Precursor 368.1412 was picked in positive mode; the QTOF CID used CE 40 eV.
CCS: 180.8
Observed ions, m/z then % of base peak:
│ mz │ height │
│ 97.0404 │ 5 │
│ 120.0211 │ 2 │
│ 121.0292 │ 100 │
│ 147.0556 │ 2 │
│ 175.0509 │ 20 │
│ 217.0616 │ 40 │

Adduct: [M+H]+
Neutral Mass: 367.1332
Fragments: 217.0616 C11H9N2O3+
Formula: C20H18FN3O3
Smiles: Cc1nc(COc2ccccc2C(=O)N2CCCc3ccc(F)cc32)no1
